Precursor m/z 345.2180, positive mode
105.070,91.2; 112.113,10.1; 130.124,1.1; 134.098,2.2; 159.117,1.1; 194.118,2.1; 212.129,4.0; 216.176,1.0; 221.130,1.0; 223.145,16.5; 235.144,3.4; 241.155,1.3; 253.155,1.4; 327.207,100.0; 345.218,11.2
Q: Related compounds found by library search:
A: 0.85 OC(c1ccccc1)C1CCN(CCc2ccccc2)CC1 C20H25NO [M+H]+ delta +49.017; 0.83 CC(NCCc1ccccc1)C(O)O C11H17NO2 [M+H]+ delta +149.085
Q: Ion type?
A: [M+H]+
Q: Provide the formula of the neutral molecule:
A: C20H28N2O3
Q: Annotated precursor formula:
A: C20H29N2O3+
Q: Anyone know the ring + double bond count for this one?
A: 8
Q: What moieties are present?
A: amide; lactam; alcohol; benzene ring
Q: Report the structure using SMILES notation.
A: OC(C)(C)CN(C(=O)C1CC(=O)N(Cc2ccc(C)cc2)C1)C1CC1
Q: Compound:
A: N-cyclopropyl-N-(2-hydroxy-2-methylpropyl)-1-[(4-methylphenyl)methyl]-5-oxopyrrolidine-3-carboxamide
Q: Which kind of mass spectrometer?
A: Bruker timsTOF Pro 2
Q: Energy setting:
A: 20 eV
Q: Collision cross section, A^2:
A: 184.8
